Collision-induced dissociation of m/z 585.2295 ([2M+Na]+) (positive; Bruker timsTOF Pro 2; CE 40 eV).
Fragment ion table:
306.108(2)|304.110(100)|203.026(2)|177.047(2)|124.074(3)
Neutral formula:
C13H19N3O2S
Please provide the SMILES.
O=C(NCC1(CO)CC1)NC(c1nccs1)C1CC1
